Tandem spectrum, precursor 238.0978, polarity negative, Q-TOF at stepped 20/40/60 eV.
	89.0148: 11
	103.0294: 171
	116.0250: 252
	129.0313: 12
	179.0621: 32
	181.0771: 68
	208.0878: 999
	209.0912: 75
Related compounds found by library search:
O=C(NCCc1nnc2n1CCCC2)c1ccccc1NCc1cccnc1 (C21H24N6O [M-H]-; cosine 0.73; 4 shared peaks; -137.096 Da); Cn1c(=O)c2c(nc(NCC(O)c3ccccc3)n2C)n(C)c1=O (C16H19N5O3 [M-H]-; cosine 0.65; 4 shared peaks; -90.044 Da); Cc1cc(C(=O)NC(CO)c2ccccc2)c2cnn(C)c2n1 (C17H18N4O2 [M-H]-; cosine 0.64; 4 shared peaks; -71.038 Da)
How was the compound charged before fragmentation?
[M-H]-
Which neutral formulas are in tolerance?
C9H13F4N3 (+2.2 ppm), C14H13N3O (-3.3 ppm), C7H18N3O4P (+6.6 ppm); 9 CHNOPSFCl formulas within 10 ppm
What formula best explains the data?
C14H13N3O
Formula, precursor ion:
C14H12N3O-
Main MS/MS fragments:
208.0878 C13H10N3-; 181.0771 C12H9N2-; 179.0621 C12H7N2-; 116.0250 C6H2N3-; 103.0294 C6H3N2-
Which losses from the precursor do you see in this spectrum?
CH2O (formaldehyde) to 208.0878
Which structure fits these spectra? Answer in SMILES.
c1cc(C#N)cnc1NC(CO)c1ccccc1
